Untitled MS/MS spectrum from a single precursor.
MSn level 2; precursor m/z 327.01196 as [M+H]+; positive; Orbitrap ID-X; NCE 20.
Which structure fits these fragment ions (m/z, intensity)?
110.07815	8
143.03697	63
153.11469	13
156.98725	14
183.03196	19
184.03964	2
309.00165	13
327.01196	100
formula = C14H12Cl2N2OS
smiles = Cc1nc(NC(=O)CSc2ccc(Cl)cc2)ccc1Cl
